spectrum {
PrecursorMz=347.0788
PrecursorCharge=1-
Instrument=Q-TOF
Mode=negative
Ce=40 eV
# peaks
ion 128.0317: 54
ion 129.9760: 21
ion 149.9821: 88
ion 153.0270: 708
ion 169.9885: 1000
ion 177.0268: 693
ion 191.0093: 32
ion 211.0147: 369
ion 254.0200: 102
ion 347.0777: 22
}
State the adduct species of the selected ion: [M-H]-. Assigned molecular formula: C16H14F2N4OS. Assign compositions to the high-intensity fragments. 254.0200 C10H6F2N3OS-; 211.0147 C9H5F2N2S-; 128.0317 C6H4F2N-. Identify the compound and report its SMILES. c1(C(=O)NC2CCCC2C#N)csc(Nc2cc(F)cc(F)c2)n1.
